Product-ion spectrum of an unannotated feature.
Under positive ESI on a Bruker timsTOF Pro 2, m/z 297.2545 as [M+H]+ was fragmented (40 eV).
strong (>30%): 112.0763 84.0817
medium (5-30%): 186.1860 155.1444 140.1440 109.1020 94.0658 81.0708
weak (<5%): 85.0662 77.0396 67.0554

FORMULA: C17H32N2O2
NAME: N-(3-ethoxy-2,2-diethylcyclobutyl)-N-methylpiperidine-4-carboxamide
SMILES: CN(C(=O)C1CCNCC1)C1CC(OCC)C1(CC)CC
